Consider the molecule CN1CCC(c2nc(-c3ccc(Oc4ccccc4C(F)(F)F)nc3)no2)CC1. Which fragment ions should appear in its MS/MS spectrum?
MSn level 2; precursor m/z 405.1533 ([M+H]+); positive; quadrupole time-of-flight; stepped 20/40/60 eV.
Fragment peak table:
**Tall** 405.155 [C20H20F3N4O2+] 126.092 98.097 [C6H12N+]
**Medium** 108.081 93.058 260.064
